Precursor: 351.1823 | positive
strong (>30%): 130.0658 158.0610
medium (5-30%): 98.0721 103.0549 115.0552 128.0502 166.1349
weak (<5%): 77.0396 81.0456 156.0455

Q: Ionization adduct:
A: [M+H]+
Q: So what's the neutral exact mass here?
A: 350.1743
Q: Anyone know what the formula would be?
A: C20H22N4O2
Q: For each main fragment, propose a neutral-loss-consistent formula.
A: 166.1349 C9H16N3+; 158.0610 C10H8NO+; 130.0658 C9H8N+; 128.0502 C9H6N+; 98.0721 C4H8N3+
Q: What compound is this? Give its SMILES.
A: Cn1nc(C2CCCC2)cc1NC(=O)Cc1cc2ccccc2[nH]c1=O
Q: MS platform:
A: Bruker timsTOF Pro 2
Q: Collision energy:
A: 60 eV
Q: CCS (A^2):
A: 191.9
